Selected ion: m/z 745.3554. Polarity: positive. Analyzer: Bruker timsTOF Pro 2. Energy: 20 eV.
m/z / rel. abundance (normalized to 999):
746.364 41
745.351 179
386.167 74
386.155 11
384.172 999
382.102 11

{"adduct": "[2M+Na]+", "neutral_mass": "361.1824", "formula": "C19H27N3O2S", "precursor_ion": "C38H54N6NaO4S2+"}
